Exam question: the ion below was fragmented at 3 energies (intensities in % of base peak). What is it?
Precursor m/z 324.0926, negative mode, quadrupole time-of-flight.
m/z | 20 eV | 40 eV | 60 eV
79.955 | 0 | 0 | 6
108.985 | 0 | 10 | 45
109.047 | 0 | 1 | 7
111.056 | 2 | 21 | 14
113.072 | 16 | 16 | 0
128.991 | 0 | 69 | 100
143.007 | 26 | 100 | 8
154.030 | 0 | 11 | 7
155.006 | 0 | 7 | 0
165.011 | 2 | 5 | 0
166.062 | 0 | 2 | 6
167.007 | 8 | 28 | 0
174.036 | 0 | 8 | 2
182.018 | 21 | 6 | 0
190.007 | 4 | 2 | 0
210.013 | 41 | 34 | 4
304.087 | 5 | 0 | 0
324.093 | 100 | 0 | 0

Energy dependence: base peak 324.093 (C15H16ClFN3O2-) at low CE -> 128.991 (C6H3ClF-) at high CE.
Adduct: [M-H]-
Fragments: 210.013 C10H6ClFNO-; 182.018 C9H6ClFN-; 167.007 C9H5ClF-; 154.030 C10H4NO-; 143.007 C7H5ClF-; 128.991 C6H3ClF-; 113.072 C5H9N2O-; 111.056 C5H7N2O-
Formula: C15H17ClFN3O2
Smiles: C1CN(C(=O)NC2CC2c2ccc(Cl)c(F)c2)CC(=O)N1C
